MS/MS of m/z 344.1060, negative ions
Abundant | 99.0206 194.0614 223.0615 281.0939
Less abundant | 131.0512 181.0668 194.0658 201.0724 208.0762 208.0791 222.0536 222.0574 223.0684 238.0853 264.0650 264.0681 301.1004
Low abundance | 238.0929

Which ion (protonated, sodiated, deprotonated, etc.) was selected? [M-H]-
Which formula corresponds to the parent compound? C17H16FN3O4
Formula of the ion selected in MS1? C17H15FN3O4-
Structure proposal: COc1ccc(-c2ccc(C(=O)NC(C(N)=O)C(N)=O)c(F)c2)cc1
Chemical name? 2-({3-fluoro-4'-methoxy-[1,1'-biphenyl]-4-yl}formamido)propanediamide
Instrument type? Bruker timsTOF Pro 2
Which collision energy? 20/40/60 eV combined
CCS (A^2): 189.1
